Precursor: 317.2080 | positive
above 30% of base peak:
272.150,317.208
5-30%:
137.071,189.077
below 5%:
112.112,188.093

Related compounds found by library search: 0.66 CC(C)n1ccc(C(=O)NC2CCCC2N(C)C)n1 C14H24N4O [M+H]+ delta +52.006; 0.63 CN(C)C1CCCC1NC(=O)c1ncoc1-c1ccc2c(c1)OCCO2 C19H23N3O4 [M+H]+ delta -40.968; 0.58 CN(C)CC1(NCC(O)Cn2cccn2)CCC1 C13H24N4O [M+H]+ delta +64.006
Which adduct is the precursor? [M+H]+
Exact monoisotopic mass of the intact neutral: 316.2012
Possible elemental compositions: C16H32N2S2 (+0.1 ppm), C16H24N6O (-1.4 ppm), C11H24F4N6 (+2.7 ppm), C15H28N2O5 (+2.9 ppm); 9 CHNOPSFCl formulas within 5 ppm
Predicted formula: C16H24N6O
What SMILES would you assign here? Cc1nn(C)c(-n2cccn2)c1C(=O)NC1CCCC1N(C)C
MS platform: Orbitrap ID-X
Collision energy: NCE 20%
